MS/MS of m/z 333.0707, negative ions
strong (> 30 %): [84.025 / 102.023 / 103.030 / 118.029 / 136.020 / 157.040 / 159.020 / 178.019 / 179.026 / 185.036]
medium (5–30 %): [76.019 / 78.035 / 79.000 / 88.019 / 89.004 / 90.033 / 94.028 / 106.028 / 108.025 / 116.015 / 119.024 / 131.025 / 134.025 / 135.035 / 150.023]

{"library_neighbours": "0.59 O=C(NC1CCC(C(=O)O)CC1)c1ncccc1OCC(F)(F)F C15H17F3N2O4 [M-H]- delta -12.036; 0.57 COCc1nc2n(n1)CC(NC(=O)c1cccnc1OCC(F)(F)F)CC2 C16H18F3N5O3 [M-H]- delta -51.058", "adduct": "[M-H]-", "formula": "C13H13F3N2O5", "fragments": "185.036 C10H5N2O2-, 178.019 C8H3FN2O2-, 159.020 C8H3N2O2-, 157.040 C9H5N2O-, 103.030 C6H3N2-", "rdbe": "7", "smiles": "O=C(O)C1CN(C(=O)c2ncccc2OCC(F)(F)F)CCO1", "instrument": "Bruker timsTOF Pro 2", "collision_energy": "60 eV", "ccs": "164.4"}
